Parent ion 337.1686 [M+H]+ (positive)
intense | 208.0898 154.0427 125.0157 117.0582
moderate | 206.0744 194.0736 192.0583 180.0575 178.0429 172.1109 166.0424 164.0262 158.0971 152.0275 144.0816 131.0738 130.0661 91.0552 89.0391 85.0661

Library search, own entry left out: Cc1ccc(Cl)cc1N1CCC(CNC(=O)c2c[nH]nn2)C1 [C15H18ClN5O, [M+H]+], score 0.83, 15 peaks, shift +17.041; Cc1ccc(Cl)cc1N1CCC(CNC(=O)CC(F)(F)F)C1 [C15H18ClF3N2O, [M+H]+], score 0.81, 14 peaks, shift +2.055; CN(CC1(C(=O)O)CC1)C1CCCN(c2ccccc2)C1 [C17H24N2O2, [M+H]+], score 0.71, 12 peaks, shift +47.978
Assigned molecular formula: C18H25ClN2O2
Write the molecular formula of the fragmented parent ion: C18H26ClN2O2+
What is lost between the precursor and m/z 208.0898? C6H11NO2
Indicative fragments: 125.0157 = chlorobenzyl
SMILES: c1(C)ccc(Cl)cc1N1CCC(CNC(=O)C2CCOCC2)C1
MS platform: Bruker timsTOF Pro 2
Collision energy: 60 eV
Collision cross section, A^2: 183.2
